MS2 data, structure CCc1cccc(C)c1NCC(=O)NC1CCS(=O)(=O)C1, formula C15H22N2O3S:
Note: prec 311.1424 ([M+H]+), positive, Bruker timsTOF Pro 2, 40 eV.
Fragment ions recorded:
intense (30-100%) at m/z 133.089; 148.113.
moderate (5-30%) at m/z 120.081; 132.082; 135.105.
